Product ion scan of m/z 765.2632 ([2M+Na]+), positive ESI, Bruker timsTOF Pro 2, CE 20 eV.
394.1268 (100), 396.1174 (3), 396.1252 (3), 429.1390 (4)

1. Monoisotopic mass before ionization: 371.1367
2. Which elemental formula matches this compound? C18H23F2NO3S
3. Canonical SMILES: c1c(F)ccc(C2(C(=O)NCC3(O)CCSCC3)CCOCC2)c1F
